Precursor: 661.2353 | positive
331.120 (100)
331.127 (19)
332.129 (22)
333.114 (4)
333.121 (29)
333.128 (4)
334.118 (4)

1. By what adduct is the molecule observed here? [2M+H]+
2. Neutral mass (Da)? 330.1135
3. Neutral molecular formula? C18H19ClN2O2
4. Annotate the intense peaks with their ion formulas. 331.120 C18H20ClN2O2+
5. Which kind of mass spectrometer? Bruker timsTOF Pro 2
6. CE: 20 eV
7. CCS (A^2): 257.6
